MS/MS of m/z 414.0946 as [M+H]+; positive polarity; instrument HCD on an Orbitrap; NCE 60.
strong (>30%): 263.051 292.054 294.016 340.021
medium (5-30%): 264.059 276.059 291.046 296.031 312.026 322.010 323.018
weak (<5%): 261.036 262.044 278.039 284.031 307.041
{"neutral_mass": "413.0868", "precursor_ion": "C20H20N3O3S2+", "fragments": "340.021 C16H10N3O2S2+; 322.010 C16H8N3OS2+; 312.026 C15H10N3OS2+; 296.031 C15H10N3S2+; 294.016 C15H8N3S2+; 292.054 C16H10N3OS+; 276.059 C16H10N3S+; 264.059 C15H10N3S+", "formula": "C20H19N3O3S2", "rdbe": "13", "groups": "sulfone; phenol; aniline nitrogen; benzene ring; pyridine; thiazole", "smiles": "CC(C)(C)S(=O)(=O)c1cc2c(Nc3ccc4scnc4c3)ccnc2cc1O"}
